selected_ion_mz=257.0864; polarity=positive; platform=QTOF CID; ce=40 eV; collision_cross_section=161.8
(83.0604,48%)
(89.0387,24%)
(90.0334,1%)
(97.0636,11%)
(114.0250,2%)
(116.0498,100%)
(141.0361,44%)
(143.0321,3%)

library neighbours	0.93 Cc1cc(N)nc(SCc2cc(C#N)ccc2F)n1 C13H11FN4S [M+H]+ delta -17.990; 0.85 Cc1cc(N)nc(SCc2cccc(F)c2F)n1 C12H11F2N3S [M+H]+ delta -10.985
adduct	[M+H]+
formula	C13H12N4S
smiles	c1ccc(C#N)cc1CSc1nc(C)cc(N)n1
name	3-{[(4-amino-6-methylpyrimidin-2-yl)sulfanyl]methyl}benzonitrile
